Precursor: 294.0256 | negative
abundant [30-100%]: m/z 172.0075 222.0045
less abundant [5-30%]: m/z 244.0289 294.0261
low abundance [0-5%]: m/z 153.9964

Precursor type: [M-H]-. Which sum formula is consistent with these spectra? C10H11F2NO5S. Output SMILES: O=C(O)CCNS(=O)(=O)c1ccccc1OC(F)F. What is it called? 3-[2-(difluoromethoxy)benzenesulfonamido]propanoic acid. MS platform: Bruker timsTOF Pro 2. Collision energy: 20 eV. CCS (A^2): 153.8.
